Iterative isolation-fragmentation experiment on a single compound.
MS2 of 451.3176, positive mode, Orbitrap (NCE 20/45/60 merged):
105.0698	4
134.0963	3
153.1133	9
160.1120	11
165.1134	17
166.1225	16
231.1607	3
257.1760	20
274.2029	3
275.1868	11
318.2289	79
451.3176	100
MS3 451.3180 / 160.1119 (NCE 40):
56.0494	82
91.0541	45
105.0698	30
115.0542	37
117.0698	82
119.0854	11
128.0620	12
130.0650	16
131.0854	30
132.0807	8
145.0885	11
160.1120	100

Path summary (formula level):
C26H39N6O+, minus C15H25N5O gives C11H14N+
Ion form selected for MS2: [M+H]+. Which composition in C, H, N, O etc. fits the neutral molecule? C26H38N6O. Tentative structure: n1cnc(NCCC)cc1N1CCC(CCC(=O)NCCN2CCc3ccccc3C2)CC1. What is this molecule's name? 3-{1-[6-(PROPYLAMINO)PYRIMIDIN-4-YL]PIPERIDIN-4-YL}-N-[2-(1,2,3,4-TETRAHYDROISOQUINOLIN-2-YL)ETHYL]PROPANAMIDE.
